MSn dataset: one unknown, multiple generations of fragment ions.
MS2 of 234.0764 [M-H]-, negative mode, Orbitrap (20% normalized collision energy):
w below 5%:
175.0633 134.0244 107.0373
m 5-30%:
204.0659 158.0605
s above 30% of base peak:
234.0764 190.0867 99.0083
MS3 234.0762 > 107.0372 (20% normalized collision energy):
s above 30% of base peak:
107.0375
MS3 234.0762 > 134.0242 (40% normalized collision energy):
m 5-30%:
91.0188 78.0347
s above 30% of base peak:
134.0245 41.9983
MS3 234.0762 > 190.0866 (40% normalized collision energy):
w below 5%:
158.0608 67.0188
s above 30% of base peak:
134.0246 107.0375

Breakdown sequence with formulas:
C12H12NO4- -(C6H7O3)-> C6H5NO-
C12H12NO4- -(C5H8O2)-> C7H4NO2-
C12H12NO4- -(CO2)-> C11H12NO2-
Formula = C12H13NO4
Smiles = COc1ccccc1N1CC(C(=O)O)CC1=O
